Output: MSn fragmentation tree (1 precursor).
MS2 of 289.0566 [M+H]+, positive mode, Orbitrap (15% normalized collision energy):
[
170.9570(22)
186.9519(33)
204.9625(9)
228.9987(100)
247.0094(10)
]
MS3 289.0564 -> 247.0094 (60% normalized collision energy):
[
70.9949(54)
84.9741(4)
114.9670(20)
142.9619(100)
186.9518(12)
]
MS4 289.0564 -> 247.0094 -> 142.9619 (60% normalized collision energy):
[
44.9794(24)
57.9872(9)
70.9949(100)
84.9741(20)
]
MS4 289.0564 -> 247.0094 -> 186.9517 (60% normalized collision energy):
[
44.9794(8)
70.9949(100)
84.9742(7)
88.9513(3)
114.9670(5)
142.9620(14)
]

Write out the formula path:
C12H17O4S2+ -(C3H6)-> C9H11O4S2+ -(C4H8O3)-> C5H3OS2+
C12H17O4S2+ -(C3H6)-> C9H11O4S2+ -(C3H8O)-> C6H3O3S2+
FORMULA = C12H16O4S2
SMILES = CC(C)OC(=O)C(C(=O)OC(C)C)=C1SC=CS1
NAME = malotilate
